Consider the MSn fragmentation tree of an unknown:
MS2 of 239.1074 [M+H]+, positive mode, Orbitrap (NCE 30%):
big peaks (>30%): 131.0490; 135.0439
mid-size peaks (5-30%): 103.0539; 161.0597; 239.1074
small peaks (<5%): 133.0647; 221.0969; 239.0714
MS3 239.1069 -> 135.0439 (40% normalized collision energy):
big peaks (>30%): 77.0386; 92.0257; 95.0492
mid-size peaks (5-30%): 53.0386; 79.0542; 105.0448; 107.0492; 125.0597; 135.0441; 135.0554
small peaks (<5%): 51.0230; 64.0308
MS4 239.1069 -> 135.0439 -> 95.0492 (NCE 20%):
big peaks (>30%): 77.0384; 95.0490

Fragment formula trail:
C16H15O2+ -(C8H8)-> C8H7O2+ -(C2O)-> C6H7O+
FORMULA: C16H14O2
SMILES: COc1ccc(C(=O)C=Cc2ccccc2)cc1
NAME: 4'-Methoxychalcone
